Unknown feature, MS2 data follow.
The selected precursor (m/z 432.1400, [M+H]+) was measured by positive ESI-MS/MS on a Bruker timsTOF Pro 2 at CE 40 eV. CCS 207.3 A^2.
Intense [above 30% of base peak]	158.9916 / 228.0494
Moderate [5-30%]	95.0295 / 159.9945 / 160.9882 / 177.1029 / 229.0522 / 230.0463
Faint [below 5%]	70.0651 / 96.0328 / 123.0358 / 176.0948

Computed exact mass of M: 431.1315
m/z 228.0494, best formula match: C10H11FNO2S+
Assigned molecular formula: C21H22FN3O4S
Compute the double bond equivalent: 12
Structure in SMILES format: O=C(Nc1ccc(N2CCCC2=O)cc1)C1CCCN1S(=O)(=O)c1ccc(F)cc1
